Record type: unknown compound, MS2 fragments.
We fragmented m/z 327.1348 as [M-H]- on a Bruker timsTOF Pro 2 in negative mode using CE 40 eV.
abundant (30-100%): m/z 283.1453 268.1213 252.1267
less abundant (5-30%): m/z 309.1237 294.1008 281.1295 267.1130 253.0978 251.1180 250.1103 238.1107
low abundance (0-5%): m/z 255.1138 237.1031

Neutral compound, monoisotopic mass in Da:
328.1423
Elemental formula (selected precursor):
C18H19N2O4-
Fragment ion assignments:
309.1237 C18H17N2O3-, 283.1453 C17H19N2O2-, 281.1295 C17H17N2O2-, 268.1213 C16H16N2O2-, 253.0978 C15H13N2O2-
Label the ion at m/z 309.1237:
C18H17N2O3-
Determine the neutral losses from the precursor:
H2O (water) to 309.1237, CO2 (carbon dioxide) to 283.1453, CH2O2 (formic acid (or H2O + CO)) to 281.1295, C3H6O2 (C3H6O2 (methyl acetate or propionic acid)) to 253.0978
Which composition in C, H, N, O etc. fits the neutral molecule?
C18H20N2O4
Anyone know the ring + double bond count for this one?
10
Which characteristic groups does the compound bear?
carboxylic acid; methoxy; benzene ring; pyrimidine
Resolved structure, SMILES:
COCc1cccc(C=Cc2nc(C)c(CCC(=O)O)c(=O)[nH]2)c1
